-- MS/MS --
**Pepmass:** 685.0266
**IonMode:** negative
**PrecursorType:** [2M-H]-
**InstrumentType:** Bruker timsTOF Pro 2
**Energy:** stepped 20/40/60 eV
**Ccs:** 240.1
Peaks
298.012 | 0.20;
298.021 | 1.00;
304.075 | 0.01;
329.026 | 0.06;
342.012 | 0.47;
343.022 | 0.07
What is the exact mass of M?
343.0184
Which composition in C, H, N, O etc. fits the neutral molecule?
C13H13NO6S2
